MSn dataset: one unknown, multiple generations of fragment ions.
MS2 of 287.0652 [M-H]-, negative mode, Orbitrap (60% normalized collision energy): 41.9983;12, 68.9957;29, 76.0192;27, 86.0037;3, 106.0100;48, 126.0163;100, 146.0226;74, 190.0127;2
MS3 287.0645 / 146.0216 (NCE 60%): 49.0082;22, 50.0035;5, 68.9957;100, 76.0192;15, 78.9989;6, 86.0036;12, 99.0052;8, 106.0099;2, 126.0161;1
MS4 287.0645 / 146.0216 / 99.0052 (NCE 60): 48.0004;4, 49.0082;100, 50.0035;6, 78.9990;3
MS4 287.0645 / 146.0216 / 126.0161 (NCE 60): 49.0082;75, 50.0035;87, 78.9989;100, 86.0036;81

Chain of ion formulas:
C12H10F3N2O3-, minus C6H7NO3 gives C6H3F3N-, minus CH2FN gives C5HF2-
C12H10F3N2O3-, minus C6H7NO3 gives C6H3F3N-, minus FH gives C6H2F2N-
formula: C12H11F3N2O3
smiles: O=C(O)C1CCN(C(=O)c2ccc(C(F)(F)F)cn2)C1
